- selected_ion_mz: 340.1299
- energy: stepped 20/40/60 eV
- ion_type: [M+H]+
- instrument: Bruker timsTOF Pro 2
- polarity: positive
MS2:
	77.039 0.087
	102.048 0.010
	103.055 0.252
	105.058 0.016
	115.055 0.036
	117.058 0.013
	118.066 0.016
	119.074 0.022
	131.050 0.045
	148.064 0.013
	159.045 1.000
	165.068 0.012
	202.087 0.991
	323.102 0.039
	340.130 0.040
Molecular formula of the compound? C18H17N3O4. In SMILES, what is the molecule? Cc1c(C(=O)NCCNc2ccc([N+](=O)[O-])cc2)oc2ccccc12. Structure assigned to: 3-methyl-N-{2-[(4-nitrophenyl)amino]ethyl}-1-benzofuran-2-carboxamide.
